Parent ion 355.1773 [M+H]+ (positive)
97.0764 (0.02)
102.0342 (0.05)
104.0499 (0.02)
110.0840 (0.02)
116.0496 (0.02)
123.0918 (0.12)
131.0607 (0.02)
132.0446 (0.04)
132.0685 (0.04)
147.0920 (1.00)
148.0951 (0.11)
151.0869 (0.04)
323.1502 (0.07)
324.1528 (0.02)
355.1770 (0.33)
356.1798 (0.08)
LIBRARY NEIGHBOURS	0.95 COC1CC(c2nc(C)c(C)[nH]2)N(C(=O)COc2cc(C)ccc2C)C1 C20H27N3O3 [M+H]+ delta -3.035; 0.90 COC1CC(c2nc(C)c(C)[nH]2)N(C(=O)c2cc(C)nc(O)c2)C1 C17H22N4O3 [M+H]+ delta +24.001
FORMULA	C19H22N4O3
FRAGMENTS	323.1502 C18H19N4O2+; 151.0869 C8H11N2O+; 147.0920 C9H11N2+; 132.0685 C8H8N2+; 132.0446 C8H6NO+; 123.0918 C7H11N2+; 102.0342 C7H4N+
NEUTRAL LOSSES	CH4O (methanol) to 323.1502
GROUPS	amide; methoxy; nitrile; benzene ring; pyrrolidine; imidazole
SMILES	COC1CC(c2nc(C)c(C)[nH]2)N(C(=O)COc2ccc(C#N)cc2)C1
INSTRUMENT	Bruker timsTOF Pro 2
COLLISION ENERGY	20/40/60 eV combined
CCS	182.4
